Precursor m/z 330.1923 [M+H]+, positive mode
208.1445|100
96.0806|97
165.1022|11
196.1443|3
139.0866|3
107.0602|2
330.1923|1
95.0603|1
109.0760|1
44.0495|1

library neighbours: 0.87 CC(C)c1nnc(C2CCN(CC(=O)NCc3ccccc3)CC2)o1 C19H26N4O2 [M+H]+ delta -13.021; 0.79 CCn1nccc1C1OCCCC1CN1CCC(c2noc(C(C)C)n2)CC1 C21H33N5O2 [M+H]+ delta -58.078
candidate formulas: C17H23N5O2 (-0.5 ppm), C9H27N7O4S (+1.5 ppm), C12H24ClN9 (+2.1 ppm), C12H26F3N5S (-3.3 ppm), C11H29Cl2N7 (-3.4 ppm); 13 CHNOPSFCl formulas within 5 ppm
formula: C17H23N5O2
rdbe: 9
groups: amide, tertiary amine, pyridine, piperidine
smiles: CC(C)c1nnc(C2CCN(CC(=O)Nc3cccnc3)CC2)o1
instrument: Orbitrap ID-X
collision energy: 45% (normalized)
